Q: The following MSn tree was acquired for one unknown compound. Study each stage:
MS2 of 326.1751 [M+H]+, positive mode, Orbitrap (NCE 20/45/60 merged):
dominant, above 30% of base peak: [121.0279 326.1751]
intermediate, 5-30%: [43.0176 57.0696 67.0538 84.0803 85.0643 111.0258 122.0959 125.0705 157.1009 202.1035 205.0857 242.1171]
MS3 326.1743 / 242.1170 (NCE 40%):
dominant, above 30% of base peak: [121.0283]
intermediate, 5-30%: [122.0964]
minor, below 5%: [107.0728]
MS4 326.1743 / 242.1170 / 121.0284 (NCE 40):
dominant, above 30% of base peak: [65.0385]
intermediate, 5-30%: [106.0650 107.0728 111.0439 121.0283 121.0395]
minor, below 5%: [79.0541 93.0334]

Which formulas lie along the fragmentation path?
C20H24NO3+, minus C5H8O gives C15H16NO2+, minus C8H11N gives C7H5O2+
formula	C20H23NO3
smiles	c1(OCC2CCCO2)ccc(C(=O)Nc2c(C)cccc2C)cc1
